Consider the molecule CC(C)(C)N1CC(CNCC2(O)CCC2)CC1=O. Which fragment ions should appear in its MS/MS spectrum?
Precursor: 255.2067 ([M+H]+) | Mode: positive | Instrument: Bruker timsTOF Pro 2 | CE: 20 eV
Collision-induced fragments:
m/z  intensidad
98.097  22
115.087  2
164.108  5
181.134  100
199.145  55
237.197  22
255.207  53
CCS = 157.8
